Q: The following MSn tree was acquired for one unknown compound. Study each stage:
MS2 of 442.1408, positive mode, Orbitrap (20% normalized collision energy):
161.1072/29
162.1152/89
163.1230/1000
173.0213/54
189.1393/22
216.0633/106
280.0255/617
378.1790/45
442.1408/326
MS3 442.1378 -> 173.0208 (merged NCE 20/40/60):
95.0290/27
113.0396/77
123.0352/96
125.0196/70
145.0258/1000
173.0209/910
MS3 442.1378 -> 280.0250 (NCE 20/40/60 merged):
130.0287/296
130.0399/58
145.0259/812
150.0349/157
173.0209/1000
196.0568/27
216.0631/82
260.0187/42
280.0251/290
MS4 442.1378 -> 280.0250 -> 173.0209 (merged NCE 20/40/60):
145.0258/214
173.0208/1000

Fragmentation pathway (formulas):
C20H23F3N3O3S+ -(C12H19N3O2S)-> C8H4F3O+
C20H23F3N3O3S+ -(C10H14N2)-> C10H9F3NO3S+ -(C2H5NO2S)-> C8H4F3O+
- Adduct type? [M+H]+
- Formula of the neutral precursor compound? C20H22F3N3O3S
- Resolved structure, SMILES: O=C(NCCS(=O)(=O)N1CCN(c2ccccc2)CC1)c1ccccc1C(F)(F)F
